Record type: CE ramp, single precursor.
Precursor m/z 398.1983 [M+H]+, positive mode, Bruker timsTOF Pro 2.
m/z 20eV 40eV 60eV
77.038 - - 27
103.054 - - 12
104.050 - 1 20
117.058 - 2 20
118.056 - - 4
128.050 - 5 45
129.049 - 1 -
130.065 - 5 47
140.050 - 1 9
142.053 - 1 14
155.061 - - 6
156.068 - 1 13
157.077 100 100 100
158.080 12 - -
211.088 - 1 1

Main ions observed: 157.077 C10H9N2+, 156.068 C10H8N2+, 142.053 C9H6N2+, 128.050 C9H6N+, 77.038 C6H5+
Elemental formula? C24H23N5O
Which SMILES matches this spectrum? c1ccc(-n2cc(CN(C)C(=O)c3cc(C4CC4)nn3-c3ccccc3)cn2)cc1
